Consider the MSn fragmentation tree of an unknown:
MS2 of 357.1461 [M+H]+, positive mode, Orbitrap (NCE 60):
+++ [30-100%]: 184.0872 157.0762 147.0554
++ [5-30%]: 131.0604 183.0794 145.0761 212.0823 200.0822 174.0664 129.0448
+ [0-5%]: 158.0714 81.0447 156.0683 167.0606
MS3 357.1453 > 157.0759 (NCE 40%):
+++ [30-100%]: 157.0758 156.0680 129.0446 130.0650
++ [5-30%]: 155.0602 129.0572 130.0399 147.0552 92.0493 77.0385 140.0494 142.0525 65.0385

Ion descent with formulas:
C20H17N6O+ -(C10H8N4O)-> C10H9N2+
{"formula": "C20H16N6O", "smiles": "O=c1ccc(-c2ccncc2)nn1C1CN(c2cnc3ccccc3n2)C1"}
